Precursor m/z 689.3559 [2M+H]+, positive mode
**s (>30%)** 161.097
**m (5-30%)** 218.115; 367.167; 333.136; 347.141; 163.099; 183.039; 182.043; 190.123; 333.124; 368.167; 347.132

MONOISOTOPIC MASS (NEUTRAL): 344.1736. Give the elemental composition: C19H24N2O4. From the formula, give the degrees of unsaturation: 9. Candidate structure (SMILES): C#CCC(NC(=O)CNC(=O)c1ccc(C(C)(C)C)cc1)C(=O)OC. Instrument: Bruker timsTOF Pro 2. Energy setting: 60 eV. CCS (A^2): 261.8.
